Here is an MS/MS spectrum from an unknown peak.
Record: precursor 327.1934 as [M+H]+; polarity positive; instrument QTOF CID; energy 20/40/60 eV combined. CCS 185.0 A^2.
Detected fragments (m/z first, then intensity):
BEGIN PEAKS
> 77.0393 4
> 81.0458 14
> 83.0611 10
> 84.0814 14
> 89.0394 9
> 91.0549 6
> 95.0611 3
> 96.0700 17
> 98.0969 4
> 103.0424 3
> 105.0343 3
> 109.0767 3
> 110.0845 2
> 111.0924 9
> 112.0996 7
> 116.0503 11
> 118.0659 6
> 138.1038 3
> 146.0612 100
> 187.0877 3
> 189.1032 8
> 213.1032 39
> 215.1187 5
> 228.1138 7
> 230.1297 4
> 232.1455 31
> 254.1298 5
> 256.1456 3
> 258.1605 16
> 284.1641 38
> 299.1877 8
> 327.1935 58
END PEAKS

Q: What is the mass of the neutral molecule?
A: 326.1855
Q: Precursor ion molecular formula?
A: C17H23N6O+
Q: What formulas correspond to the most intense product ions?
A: 284.1641 C16H20N4O+; 213.1032 C13H13N2O+; 146.0612 C9H8NO+
Q: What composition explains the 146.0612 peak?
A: C9H8NO+
Q: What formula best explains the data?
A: C17H22N6O
Q: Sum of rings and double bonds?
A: 10
Q: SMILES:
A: c1(C#N)ccc(CN2CC(N(C)C)C(n3ccnn3)C2)cc1OC
